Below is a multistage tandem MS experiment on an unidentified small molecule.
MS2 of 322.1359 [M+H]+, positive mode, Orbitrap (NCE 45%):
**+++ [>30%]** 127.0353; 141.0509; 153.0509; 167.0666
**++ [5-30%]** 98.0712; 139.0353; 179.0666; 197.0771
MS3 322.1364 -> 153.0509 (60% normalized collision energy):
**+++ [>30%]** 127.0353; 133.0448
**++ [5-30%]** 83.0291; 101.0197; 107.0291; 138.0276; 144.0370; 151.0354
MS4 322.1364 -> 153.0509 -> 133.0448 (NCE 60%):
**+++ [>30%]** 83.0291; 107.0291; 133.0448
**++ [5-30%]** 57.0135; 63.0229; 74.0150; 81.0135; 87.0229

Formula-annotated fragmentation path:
C16H18F2N3O2+ -(C7H11N3O2)-> C9H7F2+ -(FH)-> C9H6F+
Question: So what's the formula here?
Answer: C16H17F2N3O2
Question: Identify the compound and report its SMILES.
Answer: Cn1cc(NC(=O)C2(c3ccc(F)cc3F)CCOCC2)cn1
